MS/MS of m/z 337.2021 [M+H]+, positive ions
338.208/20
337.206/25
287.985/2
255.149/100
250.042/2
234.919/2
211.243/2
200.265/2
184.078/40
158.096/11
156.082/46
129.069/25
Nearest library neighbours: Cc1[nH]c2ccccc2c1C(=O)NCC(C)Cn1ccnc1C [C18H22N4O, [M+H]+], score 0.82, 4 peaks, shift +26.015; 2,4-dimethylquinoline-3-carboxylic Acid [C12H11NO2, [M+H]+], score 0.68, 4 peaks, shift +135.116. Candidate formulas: C20H24N4O (-0.6 ppm), C17H33FOS2 (-2.6 ppm), C16H32O5S (-6.6 ppm); 24 CHNOPSFCl formulas within 10 ppm. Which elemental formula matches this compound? C20H24N4O. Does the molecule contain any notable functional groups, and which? amide, benzene ring, pyridine, imidazole. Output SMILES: Cc1ccc2nc(C)c(C(=O)NCC(C)Cn3ccnc3C)cc2c1. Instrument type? Bruker timsTOF Pro 2. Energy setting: 20/40/60 eV combined. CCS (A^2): 190.6.
